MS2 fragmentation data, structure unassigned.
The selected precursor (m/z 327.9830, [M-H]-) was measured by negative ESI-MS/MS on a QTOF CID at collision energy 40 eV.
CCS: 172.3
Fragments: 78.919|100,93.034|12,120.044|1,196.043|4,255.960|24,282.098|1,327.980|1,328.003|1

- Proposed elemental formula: C12H12BrNO5
- Write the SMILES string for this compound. C1COc2c(Br)cc(C(=O)NCCC(=O)O)cc2O1
